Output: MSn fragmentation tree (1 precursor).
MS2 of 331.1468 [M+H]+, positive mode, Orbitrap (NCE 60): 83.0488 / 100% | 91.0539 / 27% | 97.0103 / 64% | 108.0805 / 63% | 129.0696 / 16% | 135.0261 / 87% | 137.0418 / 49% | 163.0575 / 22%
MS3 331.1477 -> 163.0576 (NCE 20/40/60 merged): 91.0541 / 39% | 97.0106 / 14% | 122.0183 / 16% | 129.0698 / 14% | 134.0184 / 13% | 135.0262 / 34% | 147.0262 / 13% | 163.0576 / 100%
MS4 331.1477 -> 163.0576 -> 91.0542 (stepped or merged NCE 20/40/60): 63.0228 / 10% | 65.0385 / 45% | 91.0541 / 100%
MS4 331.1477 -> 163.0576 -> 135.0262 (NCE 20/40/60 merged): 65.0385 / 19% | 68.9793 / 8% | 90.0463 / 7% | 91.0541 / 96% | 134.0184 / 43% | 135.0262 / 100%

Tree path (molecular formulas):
C18H23N2O2S+ -(C8H12N2O2)-> C10H11S+ -(C3H4S)-> C7H7+
C18H23N2O2S+ -(C8H12N2O2)-> C10H11S+ -(C2H4)-> C8H7S+
formula: C18H22N2O2S
smiles: Cc1ccccc1NC(=O)NCC1(c2cccs2)CCOCC1
